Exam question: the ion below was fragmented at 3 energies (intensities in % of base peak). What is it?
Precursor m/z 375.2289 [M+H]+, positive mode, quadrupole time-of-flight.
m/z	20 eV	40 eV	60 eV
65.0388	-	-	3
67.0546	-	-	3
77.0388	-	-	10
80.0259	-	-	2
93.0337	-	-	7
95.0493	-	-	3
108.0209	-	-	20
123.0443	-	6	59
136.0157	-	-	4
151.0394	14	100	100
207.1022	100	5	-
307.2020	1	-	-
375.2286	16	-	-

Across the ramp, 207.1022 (C12H15O3+) is the base peak at the low end and 151.0394 (C8H7O3+) at the high end.
1. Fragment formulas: 207.1022 C12H15O3+; 151.0394 C8H7O3+; 123.0443 C7H7O2+
2. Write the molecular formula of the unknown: C21H30N2O4
3. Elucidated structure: CC(C)COc1ccc(C(=O)N2CCCN(C(=O)C3CC3)CC2)cc1OC
